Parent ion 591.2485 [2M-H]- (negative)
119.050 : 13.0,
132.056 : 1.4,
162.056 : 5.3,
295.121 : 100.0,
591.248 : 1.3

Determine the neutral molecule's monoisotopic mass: 296.1273
Give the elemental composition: C16H16N4O2
Predicted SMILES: CC(NC(=O)c1ccnc2c1ncn2C)c1cccc(O)c1
Which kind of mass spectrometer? Bruker timsTOF Pro 2
CE: 20/40/60 eV combined
CCS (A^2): 220.3
